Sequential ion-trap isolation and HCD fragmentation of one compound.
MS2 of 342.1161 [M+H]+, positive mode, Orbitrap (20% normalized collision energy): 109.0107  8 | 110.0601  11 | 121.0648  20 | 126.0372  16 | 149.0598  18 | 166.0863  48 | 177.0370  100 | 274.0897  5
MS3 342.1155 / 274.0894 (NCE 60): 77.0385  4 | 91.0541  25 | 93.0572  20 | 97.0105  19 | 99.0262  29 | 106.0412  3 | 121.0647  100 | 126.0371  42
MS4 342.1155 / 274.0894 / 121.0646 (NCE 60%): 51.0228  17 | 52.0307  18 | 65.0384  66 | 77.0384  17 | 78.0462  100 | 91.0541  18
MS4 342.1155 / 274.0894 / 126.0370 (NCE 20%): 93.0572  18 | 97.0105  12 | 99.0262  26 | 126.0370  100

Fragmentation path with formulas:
C19H20NO3S+, minus C4H4O gives C15H16NO2S+, minus C7H7NOS gives C8H9O+
C19H20NO3S+, minus C4H4O gives C15H16NO2S+, minus C9H8O2 gives C6H8NS+
Question: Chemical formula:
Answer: C19H19NO3S
Question: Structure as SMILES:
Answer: COc1cccc(CC(=O)NCC(c2ccco2)c2cccs2)c1
